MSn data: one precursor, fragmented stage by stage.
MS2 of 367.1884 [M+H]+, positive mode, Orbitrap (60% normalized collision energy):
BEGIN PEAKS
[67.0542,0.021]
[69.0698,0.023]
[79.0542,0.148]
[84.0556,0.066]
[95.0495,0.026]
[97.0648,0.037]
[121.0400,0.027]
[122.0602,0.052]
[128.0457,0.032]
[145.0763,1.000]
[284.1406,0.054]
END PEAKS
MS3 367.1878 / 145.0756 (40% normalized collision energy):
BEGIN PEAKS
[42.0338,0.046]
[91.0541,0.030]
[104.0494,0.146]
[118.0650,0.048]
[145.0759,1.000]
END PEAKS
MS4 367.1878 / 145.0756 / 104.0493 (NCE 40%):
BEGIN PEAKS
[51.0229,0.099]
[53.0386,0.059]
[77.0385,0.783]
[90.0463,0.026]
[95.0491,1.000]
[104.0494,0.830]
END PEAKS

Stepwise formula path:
C19H23N6O2+, minus C10H14N4O2 gives C9H9N2+, minus C2H3N gives C7H6N+
Based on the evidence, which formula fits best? C19H22N6O2
Inferred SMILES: O=C(NC1CC(Cn2ccnc2-c2ccccc2)CC1O)c1ncnn1C
